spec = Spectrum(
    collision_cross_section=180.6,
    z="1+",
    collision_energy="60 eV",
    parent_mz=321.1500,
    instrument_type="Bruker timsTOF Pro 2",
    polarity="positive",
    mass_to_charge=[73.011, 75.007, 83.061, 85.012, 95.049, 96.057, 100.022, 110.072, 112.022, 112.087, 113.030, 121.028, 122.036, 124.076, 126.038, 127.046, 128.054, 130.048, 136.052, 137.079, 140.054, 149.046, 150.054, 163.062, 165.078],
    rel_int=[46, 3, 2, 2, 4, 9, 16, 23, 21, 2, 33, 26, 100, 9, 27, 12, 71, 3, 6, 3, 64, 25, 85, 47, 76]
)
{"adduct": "[M+H]+", "formula": "C14H20N6OS", "smiles": "Cc1cnc(C(C)CNC(=O)Nc2cnc(N(C)C)nc2)s1"}
